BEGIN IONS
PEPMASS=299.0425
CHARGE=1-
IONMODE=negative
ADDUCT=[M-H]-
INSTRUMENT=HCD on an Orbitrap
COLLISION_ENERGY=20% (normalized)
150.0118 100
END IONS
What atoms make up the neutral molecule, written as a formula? C14H12N4S2
Connectivity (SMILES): Cc1ccc(NC(=S)Nc2ccc3nsnc3c2)cc1
